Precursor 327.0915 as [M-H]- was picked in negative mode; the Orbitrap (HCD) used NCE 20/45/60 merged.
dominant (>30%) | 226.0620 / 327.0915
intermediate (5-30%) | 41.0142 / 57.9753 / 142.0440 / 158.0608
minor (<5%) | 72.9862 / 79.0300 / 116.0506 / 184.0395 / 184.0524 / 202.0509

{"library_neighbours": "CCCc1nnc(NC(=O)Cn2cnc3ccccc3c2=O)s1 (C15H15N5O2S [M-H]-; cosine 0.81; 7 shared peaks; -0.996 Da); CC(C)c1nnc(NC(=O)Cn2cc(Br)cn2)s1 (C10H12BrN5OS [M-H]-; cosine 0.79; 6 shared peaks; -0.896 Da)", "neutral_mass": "328.0994", "formula": "C16H16N4O2S", "fragments": "184.0395 C11H6NO2-; 158.0608 C10H8NO-; 142.0440 C5H8N3S-", "name": "5-methyl-3-phenyl-N-[5-(propan-2-yl)-1,3,4-thiadiazol-2-yl]-1,2-oxazole-4-carboxamide", "smiles": "Cc1onc(-c2ccccc2)c1C(=O)Nc1nnc(C(C)C)s1"}
